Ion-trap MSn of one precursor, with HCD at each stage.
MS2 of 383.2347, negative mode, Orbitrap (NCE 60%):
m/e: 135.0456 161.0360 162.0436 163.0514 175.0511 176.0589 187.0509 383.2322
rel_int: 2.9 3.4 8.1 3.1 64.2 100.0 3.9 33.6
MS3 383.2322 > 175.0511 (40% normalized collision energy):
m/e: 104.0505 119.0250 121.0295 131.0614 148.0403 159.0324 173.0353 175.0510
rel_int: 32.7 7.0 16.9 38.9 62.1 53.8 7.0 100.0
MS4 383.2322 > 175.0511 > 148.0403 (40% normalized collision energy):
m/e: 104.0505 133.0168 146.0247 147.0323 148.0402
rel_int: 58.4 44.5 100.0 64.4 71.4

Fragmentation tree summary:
C23H31N2O3- -(C14H24O)-> C9H7N2O2- -(CHN)-> C8H6NO2-
Q: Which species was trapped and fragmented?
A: [M-H]-
Q: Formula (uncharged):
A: C23H32N2O3
Q: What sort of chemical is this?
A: Isoindoles
Q: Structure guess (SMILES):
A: N1=C(N)c2c(cc(O)c3c2OC2(C3)C(C)CCC3C(C)(C)C(O)CCC32C)C1
